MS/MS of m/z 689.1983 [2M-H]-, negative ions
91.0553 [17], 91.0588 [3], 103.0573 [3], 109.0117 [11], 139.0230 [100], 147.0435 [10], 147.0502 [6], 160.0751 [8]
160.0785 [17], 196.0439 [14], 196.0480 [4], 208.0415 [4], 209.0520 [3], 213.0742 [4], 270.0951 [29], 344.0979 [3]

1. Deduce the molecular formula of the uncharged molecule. C18H19NO4S
2. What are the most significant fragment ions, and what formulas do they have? 270.0951 C16H16NOS-; 196.0439 C9H10NO2S-; 139.0230 C7H7OS-; 109.0117 C6H5S-; 91.0553 C7H7-
3. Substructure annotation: carboxylic acid, amide, benzene ring, thiophene
4. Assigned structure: CN(C(=O)c1cc2c(s1)CCOC2)C(Cc1ccccc1)C(=O)O
5. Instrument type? Bruker timsTOF Pro 2
6. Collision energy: 60 eV
7. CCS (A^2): 246.2
